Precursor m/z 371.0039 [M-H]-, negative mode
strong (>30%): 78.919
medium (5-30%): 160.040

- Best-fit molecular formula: C17H13BrN2O3
- Main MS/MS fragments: 160.040 C9H6NO2-, 78.919 Br-
- Which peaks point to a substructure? 78.919 = bromide
- Top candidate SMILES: c1(C)ccc(NC(=O)c2ccc3c(c2)C(=O)N(C)C3=O)c(Br)c1
- MS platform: Bruker timsTOF Pro 2
- CE: 40 eV
- CCS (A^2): 179.0
